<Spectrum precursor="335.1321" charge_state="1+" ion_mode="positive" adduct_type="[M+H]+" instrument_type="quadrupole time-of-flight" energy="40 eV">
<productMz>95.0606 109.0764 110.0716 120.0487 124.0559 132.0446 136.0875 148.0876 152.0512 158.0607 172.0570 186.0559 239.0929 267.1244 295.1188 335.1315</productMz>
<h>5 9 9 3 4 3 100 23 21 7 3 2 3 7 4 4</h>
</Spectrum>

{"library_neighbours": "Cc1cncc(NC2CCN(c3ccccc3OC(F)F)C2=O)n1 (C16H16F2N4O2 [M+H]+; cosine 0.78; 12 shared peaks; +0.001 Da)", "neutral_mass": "334.1241", "formula": "C16H16F2N4O2", "groups": "lactam; benzene ring; pyrimidine", "name": "1-[2-(difluoromethoxy)phenyl]-3-[(2-methylpyrimidin-4-yl)amino]pyrrolidin-2-one", "smiles": "Cc1nccc(NC2CCN(c3ccccc3OC(F)F)C2=O)n1"}
